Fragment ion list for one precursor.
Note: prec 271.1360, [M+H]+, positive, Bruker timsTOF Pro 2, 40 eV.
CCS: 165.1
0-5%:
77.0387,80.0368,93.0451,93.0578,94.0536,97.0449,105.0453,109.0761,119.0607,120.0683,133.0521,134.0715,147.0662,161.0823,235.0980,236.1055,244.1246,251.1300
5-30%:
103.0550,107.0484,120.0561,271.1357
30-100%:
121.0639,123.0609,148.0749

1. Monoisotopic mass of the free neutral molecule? 270.1281
2. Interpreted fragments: 161.0823 C8H9N4+; 148.0749 C7H8N4+; 147.0662 C7H7N4+; 123.0609 C8H8F+; 120.0561 C6H6N3+; 103.0550 C8H7+; 77.0387 C6H5+
3. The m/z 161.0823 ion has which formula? C8H9N4+
4. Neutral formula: C15H15FN4
5. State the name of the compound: N-[(2-fluoro-5-methylphenyl)methyl]-3-methyl-1H-pyrazolo[3,4-b]pyridin-5-amine
6. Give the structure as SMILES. Cc1ccc(F)c(CNc2cnc3n[nH]c(C)c3c2)c1
